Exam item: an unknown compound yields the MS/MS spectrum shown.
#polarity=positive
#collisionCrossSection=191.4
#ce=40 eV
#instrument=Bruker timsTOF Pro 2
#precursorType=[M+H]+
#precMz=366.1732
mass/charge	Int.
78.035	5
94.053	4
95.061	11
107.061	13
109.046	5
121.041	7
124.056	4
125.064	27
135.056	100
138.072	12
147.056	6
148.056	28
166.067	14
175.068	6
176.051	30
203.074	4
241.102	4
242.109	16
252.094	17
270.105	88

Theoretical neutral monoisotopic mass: 365.1652
Which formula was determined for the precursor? C20H21FN5O+
Top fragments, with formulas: 270.105 C15H13FN3O+, 135.056 C7H7N2O+, 121.041 C6H5N2O+
State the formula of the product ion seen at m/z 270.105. C15H13FN3O+
The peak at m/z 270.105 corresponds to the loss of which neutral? C5H8N2
Do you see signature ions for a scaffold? 109.046 = fluorobenzyl
Proposed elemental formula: C20H20FN5O
Determine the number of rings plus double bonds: 13
What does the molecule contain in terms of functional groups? amide, benzene ring, pyridine, aryl fluoride
Library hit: N-cyclopentyl-1-(4-fluoro-2-methylphenyl)-N-(pyridin-2-yl)-1H-1,2,3-triazole-4-carboxamide
Best-matching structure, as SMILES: n1nn(-c2ccc(F)cc2C)cc1C(=O)N(c1ccccn1)C1CCCC1
